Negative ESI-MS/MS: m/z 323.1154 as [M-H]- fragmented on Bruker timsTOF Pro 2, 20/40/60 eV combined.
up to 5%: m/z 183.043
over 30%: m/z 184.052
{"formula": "C17H16N4O3", "rdbe": "12", "groups": "lactam, benzene ring, pyridine", "smiles": "CCN1CC(c2nc(-c3cccc4ncc(O)cc34)no2)CC1=O"}
